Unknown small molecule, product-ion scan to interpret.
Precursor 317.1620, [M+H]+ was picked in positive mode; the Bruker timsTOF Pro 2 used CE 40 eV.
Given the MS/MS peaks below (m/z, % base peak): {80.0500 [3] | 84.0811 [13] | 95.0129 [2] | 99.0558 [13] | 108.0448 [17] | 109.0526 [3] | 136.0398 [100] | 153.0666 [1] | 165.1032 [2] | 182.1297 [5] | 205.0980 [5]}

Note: [M+H]+ assumed; M = 317.1620 - 1.0073 = 316.1547 Da.
The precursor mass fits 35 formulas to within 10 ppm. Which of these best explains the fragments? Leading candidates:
C13H21FN4O4 +0.1 ppm, 100%
C14H25N2O4P -1.5 ppm, 100%
C9H20N10OS +1.6 ppm, 100%
C16H20N4O3 +3.7 ppm, 100%
C11H21ClN8O +6.4 ppm, 100%
Result: C16H20N4O3 (+3.7 ppm, RDBE 9). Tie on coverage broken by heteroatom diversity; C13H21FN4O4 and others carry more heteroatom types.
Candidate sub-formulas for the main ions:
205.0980 C11H13N2O2+, loss of C5H8N2O
182.1297 C9H16N3O+, loss of C7H5NO2
136.0398 C7H6NO2+, loss of C9H15N3O
108.0448 C6H6NO+, loss of C10H15N3O2
99.0558 C4H7N2O+, loss of C12H14N2O2
84.0811 C5H10N+, loss of C11H11N3O3
80.0500 C5H6N+, loss of C11H15N3O3
So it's Cc1nc(O)ccc1C(=O)NC1CCCC1Oc1cnn(C)c1, which fits C16H20N4O3.
